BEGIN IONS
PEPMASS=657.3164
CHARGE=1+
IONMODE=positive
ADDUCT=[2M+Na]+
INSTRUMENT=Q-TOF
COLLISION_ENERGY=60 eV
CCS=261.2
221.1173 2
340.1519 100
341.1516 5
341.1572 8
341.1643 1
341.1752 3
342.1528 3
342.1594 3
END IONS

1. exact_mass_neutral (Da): 317.1627
2. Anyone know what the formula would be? C18H23NO4
3. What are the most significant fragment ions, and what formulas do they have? 340.1519 C18H23NNaO4+
4. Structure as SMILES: CCOc1cc(C(=O)NCc2ccco2)ccc1OCC(C)C
